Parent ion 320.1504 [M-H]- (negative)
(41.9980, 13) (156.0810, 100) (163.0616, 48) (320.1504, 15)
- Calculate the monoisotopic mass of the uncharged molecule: 321.1590
- Formula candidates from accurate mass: C17H23NO5 (+0.2 ppm), C10H23N7O3S (-2.0 ppm), C18H19N5O (-4.0 ppm), C10H20FN7O4 (+5.0 ppm); 14 CHNOPSFCl formulas within 5 ppm
- Identify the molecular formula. C18H19N5O
- Index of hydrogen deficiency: 12
- Give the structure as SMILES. O=C(NCCNc1ncccn1)C(c1ccccc1)n1cccc1
- Which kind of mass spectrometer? Orbitrap ID-X
- CE: NCE 15/20/60 merged
